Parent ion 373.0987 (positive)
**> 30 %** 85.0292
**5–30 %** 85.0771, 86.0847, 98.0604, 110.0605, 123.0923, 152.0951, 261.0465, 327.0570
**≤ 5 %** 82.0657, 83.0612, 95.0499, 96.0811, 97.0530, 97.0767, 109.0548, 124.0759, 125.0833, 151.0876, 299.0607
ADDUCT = [M+H]+
CANDIDATE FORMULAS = C16H21ClN2O4S (+1.0 ppm), C17H14ClFN6O (+3.4 ppm), C10H22ClN6O3PS (+3.8 ppm), C14H18ClFN6OS (-5.7 ppm), C14H20ClF3N2O2S (+7.6 ppm); 155 CHNOPSFCl formulas within 10 ppm
FORMULA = C16H21ClN2O4S
SMILES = CCOC1CC1C(=O)N1CCN(S(=O)(=O)c2ccccc2Cl)CC1
INSTRUMENT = Bruker timsTOF Pro 2
COLLISION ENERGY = 40 eV
CCS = 179.7
